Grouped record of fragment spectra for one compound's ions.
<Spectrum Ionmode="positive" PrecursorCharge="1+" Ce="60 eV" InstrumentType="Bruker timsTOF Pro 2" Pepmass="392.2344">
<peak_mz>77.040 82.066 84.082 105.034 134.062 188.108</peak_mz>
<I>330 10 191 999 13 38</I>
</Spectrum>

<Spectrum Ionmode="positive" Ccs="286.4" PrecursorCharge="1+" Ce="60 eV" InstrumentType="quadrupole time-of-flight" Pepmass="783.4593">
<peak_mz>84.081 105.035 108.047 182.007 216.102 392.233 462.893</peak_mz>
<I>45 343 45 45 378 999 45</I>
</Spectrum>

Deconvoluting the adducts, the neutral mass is 391.2271 from 392.2344 as [M+H]+; 391.2260 from 783.4593 as [2M+H]+.
1. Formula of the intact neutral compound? C24H29N3O2
2. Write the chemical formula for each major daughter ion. from the [M+H]+ precursor, 188.108 C12H14NO+; 105.034 C7H5O+; 84.082 C5H10N+; 77.040 C6H5+
3. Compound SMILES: O=C(c1ccccc1)N1CCC(C(=O)N2CCCC(Nc3ccccc3)C2)CC1
